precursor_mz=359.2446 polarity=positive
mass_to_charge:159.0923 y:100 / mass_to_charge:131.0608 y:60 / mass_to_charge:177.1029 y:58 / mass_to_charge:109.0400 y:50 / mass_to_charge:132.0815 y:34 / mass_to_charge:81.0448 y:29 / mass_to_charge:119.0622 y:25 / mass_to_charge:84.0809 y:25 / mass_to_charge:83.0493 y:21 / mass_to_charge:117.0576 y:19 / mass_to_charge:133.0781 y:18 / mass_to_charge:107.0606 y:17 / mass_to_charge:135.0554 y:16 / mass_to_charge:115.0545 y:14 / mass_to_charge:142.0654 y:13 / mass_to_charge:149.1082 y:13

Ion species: [M+H]+
Neutral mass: 358.2369
Molecular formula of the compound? C20H30N4O2
Neutral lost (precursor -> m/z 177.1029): C10H18N2O
Can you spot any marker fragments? 84.0809 = tetrahydropyridinium (piperidine type)
Structure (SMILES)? CC1CC1C(=O)NC1CCN(C(=O)c2c[nH]nc2C2CCCCC2)CC1
MS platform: Bruker timsTOF Pro 2
CE: 60 eV
CCS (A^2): 192.7
